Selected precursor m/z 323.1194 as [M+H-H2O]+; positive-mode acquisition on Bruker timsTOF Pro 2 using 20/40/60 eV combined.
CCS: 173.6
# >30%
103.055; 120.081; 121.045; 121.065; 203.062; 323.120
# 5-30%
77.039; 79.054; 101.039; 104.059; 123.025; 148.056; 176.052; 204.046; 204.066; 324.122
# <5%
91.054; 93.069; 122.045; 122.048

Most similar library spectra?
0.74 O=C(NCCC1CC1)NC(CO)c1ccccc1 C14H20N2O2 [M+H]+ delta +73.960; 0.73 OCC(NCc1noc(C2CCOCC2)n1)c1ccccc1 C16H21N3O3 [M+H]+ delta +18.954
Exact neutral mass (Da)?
340.1223
Possible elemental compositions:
C19H17FN2O3 (+1.1 ppm), C16H24ClF3S (-3.7 ppm), C16H27Cl2FS (+9.5 ppm); 69 CHNOPSFCl formulas within 10 ppm
Give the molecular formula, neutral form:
C19H17FN2O3
Characteristic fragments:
91.054 = benzyl/tropylium, 77.039 = phenyl
DBE:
12
Any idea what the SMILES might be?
O=C(Cc1coc(-c2ccc(F)cc2)n1)NC(CO)c1ccccc1
